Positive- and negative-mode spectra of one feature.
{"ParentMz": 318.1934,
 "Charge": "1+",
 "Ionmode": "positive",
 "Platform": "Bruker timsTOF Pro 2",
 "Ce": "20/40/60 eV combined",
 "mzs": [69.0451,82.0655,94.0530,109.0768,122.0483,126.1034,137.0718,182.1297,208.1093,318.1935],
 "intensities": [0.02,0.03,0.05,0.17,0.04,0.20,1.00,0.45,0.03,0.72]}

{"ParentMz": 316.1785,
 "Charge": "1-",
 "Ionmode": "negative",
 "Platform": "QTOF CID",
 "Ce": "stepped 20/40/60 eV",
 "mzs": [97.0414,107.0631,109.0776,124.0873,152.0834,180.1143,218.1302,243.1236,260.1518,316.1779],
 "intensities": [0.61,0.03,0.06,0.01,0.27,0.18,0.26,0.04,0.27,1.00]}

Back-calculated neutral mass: 317.1861 from 318.1934 as [M+H]+, 317.1858 from 316.1785 as [M-H]-.
Formula: C16H23N5O2
Fragments: from the [M-H]- precursor, 260.1518 C13H18N5O-, 218.1302 C12H16N3O-, 180.1143 C9H14N3O-, 152.0834 C7H10N3O-, 97.0414 C4H5N2O-
Smiles: CCc1nc(C2CCCN(C(=O)c3c[nH]c(C(C)C)n3)C2)no1
